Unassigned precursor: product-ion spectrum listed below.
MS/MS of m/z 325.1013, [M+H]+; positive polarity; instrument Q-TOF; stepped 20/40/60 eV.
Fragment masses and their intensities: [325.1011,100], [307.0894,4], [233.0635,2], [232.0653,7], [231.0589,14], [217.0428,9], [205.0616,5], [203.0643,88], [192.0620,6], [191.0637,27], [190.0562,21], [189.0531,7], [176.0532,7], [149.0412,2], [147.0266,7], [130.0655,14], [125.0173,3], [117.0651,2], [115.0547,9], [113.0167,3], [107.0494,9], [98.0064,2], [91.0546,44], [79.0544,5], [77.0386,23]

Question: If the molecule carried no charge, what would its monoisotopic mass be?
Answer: 324.0932
Question: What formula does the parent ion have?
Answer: C18H17N2O2S+
Question: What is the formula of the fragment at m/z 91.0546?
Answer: C7H7+
Question: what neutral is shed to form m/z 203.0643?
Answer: C7H6O2
Question: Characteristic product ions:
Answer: 91.0546 = benzyl/tropylium, 77.0386 = phenyl
Question: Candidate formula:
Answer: C18H16N2O2S
Question: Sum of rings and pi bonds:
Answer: 12
Question: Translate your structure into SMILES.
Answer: O=C(COc1ccccc1)Nc1ncc(Cc2ccccc2)s1
